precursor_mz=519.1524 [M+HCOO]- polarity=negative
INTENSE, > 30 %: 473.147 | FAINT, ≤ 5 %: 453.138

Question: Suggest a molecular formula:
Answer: C23H24F2N4O3S
Question: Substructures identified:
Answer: amide; sulfonamide; benzene ring; piperidine; pyrazole; aryl fluoride
Question: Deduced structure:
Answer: Cc1nn(-c2ccc(F)cc2)c(C)c1S(=O)(=O)N1CCC(C(=O)Nc2ccccc2F)CC1
Question: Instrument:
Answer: Orbitrap ID-X
Question: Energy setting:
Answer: 20% (normalized)
